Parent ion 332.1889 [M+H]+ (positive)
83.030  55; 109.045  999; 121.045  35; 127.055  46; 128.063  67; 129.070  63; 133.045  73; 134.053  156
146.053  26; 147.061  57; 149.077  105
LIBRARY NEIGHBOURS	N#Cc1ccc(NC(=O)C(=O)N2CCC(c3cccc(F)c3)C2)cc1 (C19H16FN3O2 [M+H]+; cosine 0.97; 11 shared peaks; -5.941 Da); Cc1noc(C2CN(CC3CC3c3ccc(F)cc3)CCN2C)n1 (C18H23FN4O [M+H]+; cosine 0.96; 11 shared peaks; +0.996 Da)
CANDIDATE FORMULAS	C9H24ClF2N9 (+1.5 ppm), C17H22FN5O (+2.4 ppm), C17H30FNS2 (+3.8 ppm), C14H26FN5OS (-7.8 ppm), C11H27ClFN5O3 (+9.0 ppm); 25 CHNOPSFCl formulas within 10 ppm
FORMULA	C17H22FN5O
SMILES	CC(C)c1nnnn1CC(=O)N(C)C(c1ccc(F)cc1)C1CC1
INSTRUMENT	Bruker timsTOF Pro 2
COLLISION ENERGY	60 eV
CCS	181.0
